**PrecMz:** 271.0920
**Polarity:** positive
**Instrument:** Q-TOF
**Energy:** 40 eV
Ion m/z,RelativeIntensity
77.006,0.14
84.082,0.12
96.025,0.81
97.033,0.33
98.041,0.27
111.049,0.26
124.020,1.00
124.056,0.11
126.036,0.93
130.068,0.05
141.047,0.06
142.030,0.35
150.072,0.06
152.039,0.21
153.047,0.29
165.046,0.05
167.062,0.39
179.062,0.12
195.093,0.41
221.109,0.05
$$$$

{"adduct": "[M+H]+", "formula": "C12H15FN2O2S", "rdbe": "6", "smiles": "c1ncc(C(=O)N2CCS(=O)C(C)(C)C2)cc1F"}
